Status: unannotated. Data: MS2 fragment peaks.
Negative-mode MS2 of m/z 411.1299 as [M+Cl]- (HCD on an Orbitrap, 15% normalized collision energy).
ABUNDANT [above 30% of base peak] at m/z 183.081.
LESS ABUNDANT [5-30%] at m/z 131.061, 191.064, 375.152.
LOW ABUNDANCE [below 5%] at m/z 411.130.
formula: C23H24N2OS
smiles: c1cccc(C)c1NC(S)=NCCOc1ccccc1Cc1ccccc1
